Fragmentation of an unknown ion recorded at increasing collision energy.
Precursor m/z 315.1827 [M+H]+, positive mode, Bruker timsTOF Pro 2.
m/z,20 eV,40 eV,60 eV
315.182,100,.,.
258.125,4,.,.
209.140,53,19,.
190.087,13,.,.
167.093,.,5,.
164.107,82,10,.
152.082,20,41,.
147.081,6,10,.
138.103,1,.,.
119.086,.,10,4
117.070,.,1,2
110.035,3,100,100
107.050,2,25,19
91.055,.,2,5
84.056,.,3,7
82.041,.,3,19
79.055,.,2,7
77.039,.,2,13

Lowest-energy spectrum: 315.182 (C17H23N4O2+) on top. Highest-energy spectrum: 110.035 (C4H4N3O+) on top.
- Major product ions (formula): 209.140 C10H17N4O+, 190.087 C11H12NO2+, 164.107 C10H14NO+, 152.082 C7H10N3O+, 119.086 C9H11+, 110.035 C4H4N3O+, 107.050 C7H7O+, 82.041 C3H4N3+
- Assigned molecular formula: C17H22N4O2
- Predicted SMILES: CC1CN(C(=O)Nc2ccn(C(C)C)n2)Cc2ccccc2O1
